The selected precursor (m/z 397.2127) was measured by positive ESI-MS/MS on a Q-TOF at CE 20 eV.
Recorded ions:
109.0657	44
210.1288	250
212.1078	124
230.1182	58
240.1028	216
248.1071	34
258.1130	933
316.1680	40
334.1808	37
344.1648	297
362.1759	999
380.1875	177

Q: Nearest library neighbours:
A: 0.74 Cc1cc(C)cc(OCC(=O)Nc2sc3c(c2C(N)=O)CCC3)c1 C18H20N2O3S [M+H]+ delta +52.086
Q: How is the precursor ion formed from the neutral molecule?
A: [M+NH4]+
Q: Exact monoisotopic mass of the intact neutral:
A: 379.1784
Q: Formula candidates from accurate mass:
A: C23H25NO4 (+1.4 ppm), C14H30N5O3PS (-4.8 ppm), C12H26F4N5O2P (+7.5 ppm); 66 CHNOPSFCl formulas within 10 ppm
Q: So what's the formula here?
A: C23H25NO4
Q: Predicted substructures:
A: carboxylic acid; amide; benzene ring
Q: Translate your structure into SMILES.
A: O=C(Nc1cccc(COCCc2ccccc2)c1)C1CC2(C1)CC2C(=O)O
